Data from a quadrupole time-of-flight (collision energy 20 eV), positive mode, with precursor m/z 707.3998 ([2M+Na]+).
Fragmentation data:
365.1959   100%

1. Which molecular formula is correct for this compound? C19H26N4O2
2. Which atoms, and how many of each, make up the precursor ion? C38H52N8NaO4+
3. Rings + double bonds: 9
